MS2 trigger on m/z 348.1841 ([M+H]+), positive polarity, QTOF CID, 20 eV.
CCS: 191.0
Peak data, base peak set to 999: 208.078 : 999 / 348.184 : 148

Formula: C17H22FN5O2
Precursor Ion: C17H23FN5O2+
Fragments: 208.078 C11H11FNO2+
Groups: amide; aniline nitrogen; benzene ring; morpholine; aryl fluoride
Smiles: CC(C)n1ncnc1CNC(=O)c1ccc(N2CCOCC2)c(F)c1
